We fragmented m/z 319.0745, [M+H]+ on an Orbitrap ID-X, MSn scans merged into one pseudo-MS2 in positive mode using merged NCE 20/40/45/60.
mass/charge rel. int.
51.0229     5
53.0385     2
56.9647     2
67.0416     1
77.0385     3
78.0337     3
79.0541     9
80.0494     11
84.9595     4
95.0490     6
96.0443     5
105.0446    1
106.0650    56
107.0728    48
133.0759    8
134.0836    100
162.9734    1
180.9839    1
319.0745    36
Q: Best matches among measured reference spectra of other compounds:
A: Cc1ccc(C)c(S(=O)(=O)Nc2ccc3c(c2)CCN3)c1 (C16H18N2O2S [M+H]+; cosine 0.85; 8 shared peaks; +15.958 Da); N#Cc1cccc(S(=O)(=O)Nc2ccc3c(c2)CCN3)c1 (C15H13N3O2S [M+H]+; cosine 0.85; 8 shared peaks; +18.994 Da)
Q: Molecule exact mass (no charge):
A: 318.0674
Q: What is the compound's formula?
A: C15H14N2O4S
Q: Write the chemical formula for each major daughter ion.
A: 134.0836 C8H10N2+, 107.0728 C7H9N+, 106.0650 C7H8N+
Q: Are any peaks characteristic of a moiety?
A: 77.0385 = phenyl
Q: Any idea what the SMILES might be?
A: C1CCc2ncc(NS(=O)(=O)c3cccc4c3OCO4)cc21
